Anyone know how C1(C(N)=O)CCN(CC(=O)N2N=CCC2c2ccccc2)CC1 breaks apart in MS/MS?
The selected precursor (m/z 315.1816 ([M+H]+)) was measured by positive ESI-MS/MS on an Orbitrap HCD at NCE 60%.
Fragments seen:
m/z (Th);I(rel);assignment
141.1020;100;C7H13N2O+
96.0805;37;C6H10N+
124.0754;31;C7H10NO+
98.0598;26;C5H8NO+
112.0754;17;C6H10NO+
159.0915;6;C10H11N2+
91.0539;4;C7H7+
95.0727;3;C6H9N+
